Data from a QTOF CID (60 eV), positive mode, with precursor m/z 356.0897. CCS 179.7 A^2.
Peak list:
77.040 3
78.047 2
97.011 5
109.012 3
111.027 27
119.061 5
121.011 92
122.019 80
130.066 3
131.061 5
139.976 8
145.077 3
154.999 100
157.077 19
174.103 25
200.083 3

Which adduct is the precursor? [M+H]+. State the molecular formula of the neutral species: C18H17N3OS2. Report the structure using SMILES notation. Cc1c[nH]c(-c2ccccc2NC(=O)C2SCCc3sccc32)n1. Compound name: N-[2-(4-methyl-1H-imidazol-2-yl)phenyl]-4H,6H,7H-thieno[3,2-c]thiopyran-4-carboxamide.
